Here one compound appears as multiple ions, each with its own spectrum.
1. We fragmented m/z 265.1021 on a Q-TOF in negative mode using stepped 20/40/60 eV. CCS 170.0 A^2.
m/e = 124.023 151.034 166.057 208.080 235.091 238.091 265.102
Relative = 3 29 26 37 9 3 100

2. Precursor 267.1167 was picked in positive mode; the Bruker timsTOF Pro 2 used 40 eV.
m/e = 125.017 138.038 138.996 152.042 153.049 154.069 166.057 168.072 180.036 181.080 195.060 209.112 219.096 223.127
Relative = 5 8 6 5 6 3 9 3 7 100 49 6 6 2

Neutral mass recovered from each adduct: 266.1094 from 265.1021 as [M-H]-; 266.1094 from 267.1167 as [M+H]+.
- Which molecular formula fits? C13H18N2O2S
- Main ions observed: from the [M+H]+ precursor, 195.060 C9H11N2OS+; 181.080 C9H13N2S+; 180.036 C8H8N2OS+; 166.057 C8H10N2S+; 138.038 C7H8NS+
- SMILES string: CC1(C(=O)Nc2nc3c(s2)CCC3(C)C)COC1
